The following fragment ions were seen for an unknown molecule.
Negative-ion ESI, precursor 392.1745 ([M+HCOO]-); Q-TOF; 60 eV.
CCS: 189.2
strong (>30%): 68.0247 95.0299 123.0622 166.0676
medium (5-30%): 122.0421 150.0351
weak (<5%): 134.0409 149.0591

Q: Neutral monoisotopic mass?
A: 347.1758
Q: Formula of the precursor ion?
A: C18H23FN5O4-
Q: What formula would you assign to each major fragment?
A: 166.0676 C9H9FNO-, 134.0409 C8H5FN-, 122.0421 C7H5FN-, 95.0299 C6H4F-, 68.0247 C2H2N3-
Q: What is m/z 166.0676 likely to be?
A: C9H9FNO-
Q: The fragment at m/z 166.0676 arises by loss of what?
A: C9H14N4O3
Q: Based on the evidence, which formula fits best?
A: C17H22FN5O2
Q: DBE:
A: 9
Q: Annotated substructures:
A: amide, alcohol, tertiary amine, benzene ring, piperidine, aryl fluoride
Q: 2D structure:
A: O=C(CN1CCCC(O)(Cn2ccnn2)C1)NCc1ccc(F)cc1
